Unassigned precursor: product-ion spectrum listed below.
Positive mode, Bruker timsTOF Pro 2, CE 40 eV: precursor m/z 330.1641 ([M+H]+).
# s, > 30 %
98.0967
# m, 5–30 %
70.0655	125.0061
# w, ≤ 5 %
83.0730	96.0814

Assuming [M+H]+, subtracting the adduct gives 330.1641 - 1.0073 = 329.1568 Da for the neutral.
Formula: C18H23N3OS, +1.9 ppm, RDBE 9 (one of 40 candidates at 10 ppm).
Subformula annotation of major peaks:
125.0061 C6H5OS+, loss of C12H19N3
98.0967 C6H12N+, loss of C12H12N2OS
96.0814 C6H10N+, loss of C12H14N2OS
70.0655 C4H8N+, loss of C14H16N2OS
Which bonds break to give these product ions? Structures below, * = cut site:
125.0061 *C(=O)c1ccc(C)s1
98.0967 *C1CCN(C)CC1
96.0814 *C1CCN(C)CC1
Pretty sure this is 5-methyl-N-{2-[(1-methylpiperidin-4-yl)amino]phenyl}thiophene-2-carboxamide, C18H23N3OS, SMILES Cc1ccc(C(=O)Nc2ccccc2NC2CCN(C)CC2)s1.
